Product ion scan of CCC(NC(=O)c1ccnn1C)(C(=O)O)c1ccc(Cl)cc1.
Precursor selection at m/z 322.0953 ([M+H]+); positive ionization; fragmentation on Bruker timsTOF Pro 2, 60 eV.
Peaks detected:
77.039=0.170 C6H5+
83.061=1.000 C4H7N2+
109.040=0.204 C5H5N2O+
115.055=0.249 C9H7+
116.063=0.272 C9H8+
125.016=0.153 C7H6Cl+
126.067=0.236 C5H8N3O+
159.068=0.124
